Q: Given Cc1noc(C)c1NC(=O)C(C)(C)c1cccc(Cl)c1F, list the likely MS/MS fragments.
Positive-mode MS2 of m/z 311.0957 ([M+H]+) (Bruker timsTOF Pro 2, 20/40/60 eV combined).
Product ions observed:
minor (below 5%): m/z 107.030	108.037	311.097
intermediate (5-30%): m/z 141.067
dominant (above 30% of base peak): m/z 143.007	171.038
Ion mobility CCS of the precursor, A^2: 169.3
